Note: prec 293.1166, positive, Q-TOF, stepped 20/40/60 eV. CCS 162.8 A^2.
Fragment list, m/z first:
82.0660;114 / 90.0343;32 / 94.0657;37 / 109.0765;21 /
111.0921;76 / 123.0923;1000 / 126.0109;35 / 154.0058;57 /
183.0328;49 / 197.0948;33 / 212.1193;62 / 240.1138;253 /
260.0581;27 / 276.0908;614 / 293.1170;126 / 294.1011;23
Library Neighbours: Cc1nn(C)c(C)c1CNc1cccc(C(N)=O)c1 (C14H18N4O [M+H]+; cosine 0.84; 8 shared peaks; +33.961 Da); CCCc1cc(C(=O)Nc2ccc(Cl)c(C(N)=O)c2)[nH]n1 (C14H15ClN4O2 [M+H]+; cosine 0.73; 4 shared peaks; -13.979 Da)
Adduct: [M+H]+
Neutral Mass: 292.1091
Formula: C14H17ClN4O
Neutral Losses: H3N (ammonia) to 276.0908
Groups: amide; aniline nitrogen; benzene ring; pyrazole; aryl chloride
Smiles: Cc1nn(C)c(C)c1CNc1cc(C(N)=O)ccc1Cl
Name: 4-chloro-3-{[(1,3,5-trimethyl-1H-pyrazol-4-yl)methyl]amino}benzamide
